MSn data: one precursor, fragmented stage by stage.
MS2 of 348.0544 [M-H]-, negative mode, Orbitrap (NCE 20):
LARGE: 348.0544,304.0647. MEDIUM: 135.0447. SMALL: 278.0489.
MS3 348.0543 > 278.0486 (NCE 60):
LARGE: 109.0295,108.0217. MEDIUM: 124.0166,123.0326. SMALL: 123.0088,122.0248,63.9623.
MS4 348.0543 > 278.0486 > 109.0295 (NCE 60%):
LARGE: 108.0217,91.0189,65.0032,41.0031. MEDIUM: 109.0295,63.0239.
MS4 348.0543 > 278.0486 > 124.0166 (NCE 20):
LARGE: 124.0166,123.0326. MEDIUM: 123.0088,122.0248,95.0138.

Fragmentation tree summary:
C16H14NO6S- -(C3H2O2)-> C13H12NO4S- -(C7H7NO2S)-> C6H5O2-
{"formula": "C16H15NO6S", "smiles": "O=C(O)c1ccc(CNS(=O)(=O)c2ccc3c(c2)OCCO3)cc1"}
